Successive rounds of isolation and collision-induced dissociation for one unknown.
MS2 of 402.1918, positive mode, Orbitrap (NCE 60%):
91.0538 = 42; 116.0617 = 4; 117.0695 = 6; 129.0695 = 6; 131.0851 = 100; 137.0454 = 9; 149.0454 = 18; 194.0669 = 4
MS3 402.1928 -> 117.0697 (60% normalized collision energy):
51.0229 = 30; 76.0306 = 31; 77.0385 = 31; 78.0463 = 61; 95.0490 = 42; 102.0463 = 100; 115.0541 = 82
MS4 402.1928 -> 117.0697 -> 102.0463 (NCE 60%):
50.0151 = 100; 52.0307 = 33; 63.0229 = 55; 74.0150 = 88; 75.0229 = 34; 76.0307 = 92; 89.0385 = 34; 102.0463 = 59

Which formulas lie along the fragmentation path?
C23H24N5O2+ -(C14H15N5O2)-> C9H9+ -(CH3)-> C8H6+
ADDUCT: [M+H]+
FORMULA: C23H23N5O2
SMILES: c1(=O)[nH]cnc2c1cnn2CC(=O)NC(CCCc1ccccc1)c1ccccc1
